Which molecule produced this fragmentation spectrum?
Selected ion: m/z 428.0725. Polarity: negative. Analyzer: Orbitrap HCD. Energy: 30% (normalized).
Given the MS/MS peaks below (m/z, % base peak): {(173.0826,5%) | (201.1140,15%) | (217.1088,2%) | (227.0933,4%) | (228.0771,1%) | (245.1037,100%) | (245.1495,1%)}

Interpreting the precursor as [M-H]- gives M = 428.0725 + 1.0073, i.e. 429.0798 Da.
The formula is C19H20BrN5O2 (-0.6 ppm, RDBE 12).
The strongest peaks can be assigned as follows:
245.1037 C12H13N4O2-, loss of C7H6BrN
227.0933 C12H11N4O-, loss of C7H8BrNO
201.1140 C11H13N4-, loss of C8H6BrNO2
173.0826 C9H9N4-, loss of C10H10BrNO2
Answer: C19H20BrN5O2, C1CCCN1c1ncncc1NC(=O)C1CC(=O)N(c2cccc(Br)c2)C1
